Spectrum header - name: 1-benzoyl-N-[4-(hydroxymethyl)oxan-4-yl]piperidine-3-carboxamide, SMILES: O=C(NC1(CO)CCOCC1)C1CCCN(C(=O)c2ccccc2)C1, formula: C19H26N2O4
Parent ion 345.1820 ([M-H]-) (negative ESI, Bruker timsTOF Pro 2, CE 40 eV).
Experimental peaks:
Big peaks (>30%): [212.1306 210.1138 98.0613]
Mid-size peaks (5-30%): [224.1307 194.1178 188.1095 182.1189 164.1093 156.0656 152.1082 146.0605 120.0462 110.0610]
Small peaks (<5%): [119.0487 83.0490]
Ion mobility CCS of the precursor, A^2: 184.7
